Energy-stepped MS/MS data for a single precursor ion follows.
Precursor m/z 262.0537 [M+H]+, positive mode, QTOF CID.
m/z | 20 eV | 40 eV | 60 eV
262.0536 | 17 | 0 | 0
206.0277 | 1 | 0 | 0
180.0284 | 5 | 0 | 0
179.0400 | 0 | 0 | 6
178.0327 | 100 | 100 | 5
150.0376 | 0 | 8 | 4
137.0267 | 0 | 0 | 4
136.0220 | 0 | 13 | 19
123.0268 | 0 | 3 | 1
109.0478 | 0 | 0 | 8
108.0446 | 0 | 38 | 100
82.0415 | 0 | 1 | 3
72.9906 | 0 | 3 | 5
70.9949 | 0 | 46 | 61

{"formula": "C13H11NO3S", "smiles": "C#CCOC(=O)Cc1csc(-c2ccc(C)o2)n1"}
